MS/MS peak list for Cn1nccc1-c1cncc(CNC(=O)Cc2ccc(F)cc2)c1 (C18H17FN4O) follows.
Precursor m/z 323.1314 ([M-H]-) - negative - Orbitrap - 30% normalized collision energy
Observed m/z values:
over 30%:
109.0452 [C7H6F-]	185.0823 [C10H9N4-]	213.0771 [C11H9N4O-]
5 to 30%:
41.9980 [CNO-]	323.1307 [C18H16FN4O-]	158.0715 [C9H8N3-]
